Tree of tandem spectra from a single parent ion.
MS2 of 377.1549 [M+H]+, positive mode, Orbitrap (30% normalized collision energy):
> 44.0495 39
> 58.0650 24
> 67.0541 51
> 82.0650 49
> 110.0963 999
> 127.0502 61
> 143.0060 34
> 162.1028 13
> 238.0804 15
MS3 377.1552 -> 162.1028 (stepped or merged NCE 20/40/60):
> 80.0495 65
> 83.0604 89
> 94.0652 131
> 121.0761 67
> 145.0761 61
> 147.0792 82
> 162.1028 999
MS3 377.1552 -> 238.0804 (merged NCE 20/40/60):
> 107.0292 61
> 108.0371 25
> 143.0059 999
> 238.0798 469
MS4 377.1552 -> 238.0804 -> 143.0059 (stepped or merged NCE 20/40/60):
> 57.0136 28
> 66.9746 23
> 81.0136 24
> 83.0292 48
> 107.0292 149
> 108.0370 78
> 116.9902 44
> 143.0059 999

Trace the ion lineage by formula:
C19H23ClFN4O+ -(C10H11ClFNO)-> C9H12N3+
C19H23ClFN4O+ -(C6H9N3O)-> C13H14ClFN+ -(C6H9N)-> C7H5ClF+
Formula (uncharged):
C19H22ClFN4O
Compound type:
Carboxylic acids and derivatives / Carboxylic acid derivatives
Structure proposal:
C(c1ccc(F)c(Cl)c1)N(CC1C2CN(C)CC21)C(=O)c1cn(C)cn1
